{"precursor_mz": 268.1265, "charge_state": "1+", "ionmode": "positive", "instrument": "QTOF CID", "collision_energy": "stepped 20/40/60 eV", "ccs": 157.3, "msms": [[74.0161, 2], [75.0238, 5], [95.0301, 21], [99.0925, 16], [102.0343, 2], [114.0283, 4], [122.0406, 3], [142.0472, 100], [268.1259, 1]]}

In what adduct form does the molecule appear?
[M+H]+
Give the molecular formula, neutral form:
C13H15F2N3O
Give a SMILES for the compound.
CCN(CCC#N)C(=O)CNc1cc(F)ccc1F
Any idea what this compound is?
N-(2-cyanoethyl)-2-[(2,5-difluorophenyl)amino]-N-ethylacetamide
